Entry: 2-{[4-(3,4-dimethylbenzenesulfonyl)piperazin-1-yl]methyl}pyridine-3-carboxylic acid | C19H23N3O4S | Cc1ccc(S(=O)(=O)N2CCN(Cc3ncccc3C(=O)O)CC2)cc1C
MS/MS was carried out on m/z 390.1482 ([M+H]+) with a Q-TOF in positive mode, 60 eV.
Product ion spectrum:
strong (>30%): 85.0769 [C4H9N2+] 93.0583 [C6H7N+] 136.0402 [C7H6NO2+]
medium (5-30%): 92.0502 [C6H6N+] 97.0770 [C5H9N2+] 105.0708 [C8H9+] 108.0453 [C6H6NO+] 137.0471 [C7H7NO2+]
